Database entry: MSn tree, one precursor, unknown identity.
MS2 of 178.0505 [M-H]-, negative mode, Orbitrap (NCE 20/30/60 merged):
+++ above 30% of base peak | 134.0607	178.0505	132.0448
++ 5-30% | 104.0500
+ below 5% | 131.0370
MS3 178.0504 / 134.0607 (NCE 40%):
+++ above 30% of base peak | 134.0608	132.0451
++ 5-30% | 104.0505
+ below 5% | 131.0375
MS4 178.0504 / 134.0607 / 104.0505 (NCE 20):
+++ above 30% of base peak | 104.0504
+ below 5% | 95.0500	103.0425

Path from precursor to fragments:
C9H8NO3-, minus CO2 gives C8H8NO-, minus CH2O gives C7H6N-
Formula	C9H9NO3
Class	Organoheterocyclic compounds / Pyridines and derivatives
Smiles	O=C(O)c1cc2c([nH]c1=O)CCC2
